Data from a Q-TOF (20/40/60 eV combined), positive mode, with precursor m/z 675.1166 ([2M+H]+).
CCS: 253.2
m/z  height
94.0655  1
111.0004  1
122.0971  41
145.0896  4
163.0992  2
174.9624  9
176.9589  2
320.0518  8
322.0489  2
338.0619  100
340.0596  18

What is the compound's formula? C16H16ClNO3S. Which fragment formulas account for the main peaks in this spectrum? 338.0619 C16H17ClNO3S+; 145.0896 C10H11N+; 122.0971 C8H12N+. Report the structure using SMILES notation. CCc1ccc(NC(=O)CS(=O)(=O)c2ccc(Cl)cc2)cc1.
